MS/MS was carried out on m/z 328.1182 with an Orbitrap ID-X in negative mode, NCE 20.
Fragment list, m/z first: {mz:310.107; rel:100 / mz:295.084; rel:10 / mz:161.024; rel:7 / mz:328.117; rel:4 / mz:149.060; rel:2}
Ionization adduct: [M-H]-. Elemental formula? C18H19NO5. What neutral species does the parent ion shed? H2O (water) to 310.107. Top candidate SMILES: COc1cc(C=CC(=O)NCC(O)c2ccc(O)cc2)ccc1O. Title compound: N-Feruloyloctopamine. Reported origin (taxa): Solanum melongena, Caroxylon tetrandrum, among others.
